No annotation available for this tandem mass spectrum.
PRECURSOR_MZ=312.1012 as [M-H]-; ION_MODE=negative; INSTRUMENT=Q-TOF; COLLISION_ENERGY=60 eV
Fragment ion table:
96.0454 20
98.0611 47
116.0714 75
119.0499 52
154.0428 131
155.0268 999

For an [M-H]- ion, the uncharged species has mass 312.1012 + 1.0073 = 313.1085 Da.
We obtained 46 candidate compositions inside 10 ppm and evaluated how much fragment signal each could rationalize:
C14H12FN7O -0.8 ppm, 100%
C15H20ClNO4 +1.2 ppm, 100%
C16H15N3O4 +7.1 ppm, 100%
Both C15H20ClNO4 and C16H15N3O4 annotate the same product ions, yet the formula is C15H20ClNO4 (+1.2 ppm, RDBE 6).
Fragments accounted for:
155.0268 C8H8ClO-, loss of C7H11NO3
154.0428 C8H9ClN-, loss of C7H10O4
119.0499 C8H7O-, loss of C7H12ClNO3
116.0714 C5H10NO2-, loss of C10H9ClO2
98.0611 C5H8NO-, loss of C10H11ClO3
Fragment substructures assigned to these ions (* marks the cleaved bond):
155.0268 *Oc1cc(C)c(Cl)c(C)c1
119.0499 *Oc1cc(C)c(*)c(C)c1
116.0714 *NC(C)CCC(=O)O
Assigned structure Cc1cc(OCC(=O)NC(C)CCC(=O)O)cc(C)c1Cl; molecular formula C15H20ClNO4.
Stereoisomers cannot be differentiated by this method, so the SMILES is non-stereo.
